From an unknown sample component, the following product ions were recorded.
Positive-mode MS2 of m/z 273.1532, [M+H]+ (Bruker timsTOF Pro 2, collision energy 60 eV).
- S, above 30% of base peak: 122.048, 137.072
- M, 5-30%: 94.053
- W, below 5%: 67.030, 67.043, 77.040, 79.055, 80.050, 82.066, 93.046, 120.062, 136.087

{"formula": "C12H18F2N4O", "smiles": "O=C(NC1CNCCC1(F)F)c1cc(C(C)C)[nH]n1"}
